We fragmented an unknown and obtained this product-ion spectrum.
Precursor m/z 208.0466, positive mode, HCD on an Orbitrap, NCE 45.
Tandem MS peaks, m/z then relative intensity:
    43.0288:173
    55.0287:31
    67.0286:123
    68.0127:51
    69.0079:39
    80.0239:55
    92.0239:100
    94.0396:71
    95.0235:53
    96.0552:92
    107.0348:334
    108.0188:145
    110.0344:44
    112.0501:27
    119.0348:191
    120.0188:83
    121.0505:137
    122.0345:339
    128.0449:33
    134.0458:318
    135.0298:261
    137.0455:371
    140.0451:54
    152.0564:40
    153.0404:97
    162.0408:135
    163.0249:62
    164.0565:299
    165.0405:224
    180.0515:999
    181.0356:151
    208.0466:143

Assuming [M+H]+, what neutral mass results? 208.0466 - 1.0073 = 207.0393 Da.
Against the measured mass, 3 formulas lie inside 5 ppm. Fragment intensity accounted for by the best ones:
C7H5N5O3 +0.4 ppm, 100%
C5H7F2N5S +1.5 ppm, 25%
C7H13NO2S2 +2.7 ppm, 52%
The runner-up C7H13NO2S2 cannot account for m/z 134.0458, which C7H5N5O3 explains as C5H4N5+.
Consensus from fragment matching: C7H5N5O3 (+0.4 ppm error, RDBE 8).
Main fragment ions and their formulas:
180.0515 C6H6N5O2+, loss of carbon monoxide (CO)
165.0405 C6H5N4O2+, loss of CHNO
164.0565 C6H6N5O+, loss of carbon dioxide (CO2)
162.0408 C6H4N5O+, loss of formic acid (or H2O + CO) (CH2O2)
134.0458 C5H4N5+, loss of C2H2O3
121.0505 C5H5N4+, loss of C2HNO3
119.0348 C5H3N4+, loss of C2H3NO3
These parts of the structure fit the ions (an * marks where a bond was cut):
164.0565 *c1cnc2[nH]c(N)nc(=O)c2n1
162.0408 *c1cnc2[nH]c(N)nc(=O)c2n1
The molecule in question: pterin-6-carboxylic acid (C7H5N5O3), SMILES Nc1nc(=O)c2nc(C(=O)O)cnc2[nH]1.
Predicted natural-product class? Alkaloids / Pseudoalkaloids / pteridine alkaloids
